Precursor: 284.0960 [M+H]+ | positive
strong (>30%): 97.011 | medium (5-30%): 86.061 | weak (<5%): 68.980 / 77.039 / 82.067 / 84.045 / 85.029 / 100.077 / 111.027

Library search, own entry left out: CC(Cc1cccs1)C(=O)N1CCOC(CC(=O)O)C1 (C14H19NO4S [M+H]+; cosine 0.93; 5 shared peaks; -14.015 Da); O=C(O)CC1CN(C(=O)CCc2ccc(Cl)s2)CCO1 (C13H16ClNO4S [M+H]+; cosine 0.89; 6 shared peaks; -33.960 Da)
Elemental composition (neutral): C13H17NO4S
Note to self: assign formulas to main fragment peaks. 97.011 C5H5S+; 86.061 C4H8NO+
Which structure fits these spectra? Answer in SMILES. O=C(O)CC1CN(C(=O)CCc2cccs2)CCO1
Known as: 2-{4-[3-(thiophen-2-yl)propanoyl]morpholin-2-yl}acetic acid
Instrument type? Bruker timsTOF Pro 2
Energy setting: 60 eV
